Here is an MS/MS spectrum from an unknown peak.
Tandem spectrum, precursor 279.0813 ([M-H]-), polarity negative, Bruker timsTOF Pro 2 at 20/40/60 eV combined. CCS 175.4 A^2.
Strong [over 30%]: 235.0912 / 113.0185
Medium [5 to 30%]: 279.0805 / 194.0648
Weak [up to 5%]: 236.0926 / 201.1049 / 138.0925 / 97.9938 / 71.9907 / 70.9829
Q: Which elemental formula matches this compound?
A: C13H16N2O3S
Q: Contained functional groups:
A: carboxylic acid, amide, thiazole
Q: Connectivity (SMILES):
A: C(=O)(O)c1csc(CNC(=O)C2CC3CCC2C3)n1
